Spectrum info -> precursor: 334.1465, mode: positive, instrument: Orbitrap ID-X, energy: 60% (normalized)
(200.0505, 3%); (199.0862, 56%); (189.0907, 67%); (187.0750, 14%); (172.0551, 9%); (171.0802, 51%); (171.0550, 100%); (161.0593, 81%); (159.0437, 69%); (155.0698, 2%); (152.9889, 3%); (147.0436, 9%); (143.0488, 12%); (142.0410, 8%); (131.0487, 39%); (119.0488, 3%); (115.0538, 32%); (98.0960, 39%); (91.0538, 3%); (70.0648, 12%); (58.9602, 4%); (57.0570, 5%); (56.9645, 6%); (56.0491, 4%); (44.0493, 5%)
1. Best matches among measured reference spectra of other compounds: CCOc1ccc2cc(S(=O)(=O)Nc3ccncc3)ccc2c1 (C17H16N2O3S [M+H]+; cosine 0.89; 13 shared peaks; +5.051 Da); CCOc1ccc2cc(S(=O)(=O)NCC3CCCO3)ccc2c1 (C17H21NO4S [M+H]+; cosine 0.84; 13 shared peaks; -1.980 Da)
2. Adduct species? [M+H]+
3. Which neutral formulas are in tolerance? C10H19N7O6 (-1.4 ppm), C18H23NO3S (-1.9 ppm), C9H25FN5O3PS (-2.3 ppm), C18H21ClFN3 (-4.7 ppm); 24 CHNOPSFCl formulas within 5 ppm
4. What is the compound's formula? C18H23NO3S
5. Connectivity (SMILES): S(=O)(=O)(c1ccc2cc(OCC)ccc2c1)N1CCCCCC1
